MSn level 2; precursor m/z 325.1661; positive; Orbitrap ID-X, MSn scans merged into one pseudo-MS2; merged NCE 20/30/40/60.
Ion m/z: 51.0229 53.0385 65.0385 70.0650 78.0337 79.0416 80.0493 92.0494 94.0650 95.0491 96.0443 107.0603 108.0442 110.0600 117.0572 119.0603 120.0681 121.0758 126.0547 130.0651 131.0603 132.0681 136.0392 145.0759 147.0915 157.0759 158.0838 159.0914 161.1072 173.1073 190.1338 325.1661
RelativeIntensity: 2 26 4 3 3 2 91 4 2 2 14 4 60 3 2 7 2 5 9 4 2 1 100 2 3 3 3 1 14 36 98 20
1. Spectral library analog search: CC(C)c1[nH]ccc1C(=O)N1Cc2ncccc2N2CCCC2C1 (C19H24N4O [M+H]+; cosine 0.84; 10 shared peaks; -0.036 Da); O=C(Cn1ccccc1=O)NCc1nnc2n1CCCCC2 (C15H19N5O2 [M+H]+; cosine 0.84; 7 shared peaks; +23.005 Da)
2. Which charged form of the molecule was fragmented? [M+H]+
3. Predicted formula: C18H20N4O2
4. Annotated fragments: 190.1338 C11H16N3+; 173.1073 C11H13N2+; 161.1072 C10H13N2+; 136.0392 C7H6NO2+; 108.0442 C6H6NO+; 96.0443 C5H6NO+; 80.0493 C5H6N+; 53.0385 C4H5+
5. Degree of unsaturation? 11
6. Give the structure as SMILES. O=C(Cn1ccccc1=O)N1Cc2ncccc2N2CCCC2C1
